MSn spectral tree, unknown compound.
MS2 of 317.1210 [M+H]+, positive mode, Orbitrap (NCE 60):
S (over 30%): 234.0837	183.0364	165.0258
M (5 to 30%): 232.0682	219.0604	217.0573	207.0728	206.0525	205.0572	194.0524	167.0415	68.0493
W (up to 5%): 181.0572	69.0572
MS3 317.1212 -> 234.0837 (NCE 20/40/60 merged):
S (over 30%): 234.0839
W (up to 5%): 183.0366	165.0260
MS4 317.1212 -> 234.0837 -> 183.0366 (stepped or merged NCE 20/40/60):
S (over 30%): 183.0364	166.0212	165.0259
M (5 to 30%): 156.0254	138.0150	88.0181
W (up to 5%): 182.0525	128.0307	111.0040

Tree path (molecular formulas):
C16H15F2N4O+ -(C4H5NO)-> C12H10F2N3+ -(CH6FN)-> C11H4FN2+
1. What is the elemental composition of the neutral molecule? C16H14F2N4O
2. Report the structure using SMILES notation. Cc1cc(C2CCCN2c2cnc3cc(F)c(F)cc3n2)no1
